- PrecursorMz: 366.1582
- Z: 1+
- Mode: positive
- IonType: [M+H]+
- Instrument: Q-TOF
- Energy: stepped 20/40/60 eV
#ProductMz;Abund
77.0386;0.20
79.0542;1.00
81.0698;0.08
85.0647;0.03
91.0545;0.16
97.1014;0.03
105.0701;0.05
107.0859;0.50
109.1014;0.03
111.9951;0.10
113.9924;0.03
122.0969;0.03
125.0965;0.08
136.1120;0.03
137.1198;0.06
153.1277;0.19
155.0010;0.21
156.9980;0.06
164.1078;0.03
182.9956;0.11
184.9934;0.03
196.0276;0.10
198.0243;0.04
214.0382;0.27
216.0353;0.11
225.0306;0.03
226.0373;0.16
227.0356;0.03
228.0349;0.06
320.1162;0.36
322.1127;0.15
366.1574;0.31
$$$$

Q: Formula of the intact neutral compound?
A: C18H24ClN3O3
Q: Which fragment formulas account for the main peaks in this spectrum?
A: 320.1162 C16H19ClN3O2+; 107.0859 C8H11+; 79.0542 C6H7+
Q: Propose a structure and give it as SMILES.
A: CCOC1CC(N(C)C(=O)c2ncc(C(N)=O)cc2Cl)C12CCCC2
